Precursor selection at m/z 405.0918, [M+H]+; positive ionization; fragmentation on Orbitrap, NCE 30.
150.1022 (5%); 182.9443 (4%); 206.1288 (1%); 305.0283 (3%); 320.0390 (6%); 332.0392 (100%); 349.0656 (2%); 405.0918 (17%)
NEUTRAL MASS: 404.0848
FORMULA: C18H21BrN4O2
PRECURSOR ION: C18H22BrN4O2+
FRAGMENTS: 332.0392 C15H15BrN3O+; 320.0390 C14H15BrN3O+; 150.1022 C8H12N3+
GROUPS: amide, benzene ring, imidazole, aryl bromide
SMILES: CCC(=O)NCc1nc2c(n1C)CN(C(=O)c1cccc(Br)c1)CC2
NAME: N-{[5-(3-BROMOBENZOYL)-3-METHYL-3H,4H,5H,6H,7H-IMIDAZO[4,5-C]PYRIDIN-2-YL]METHYL}PROPANAMIDE
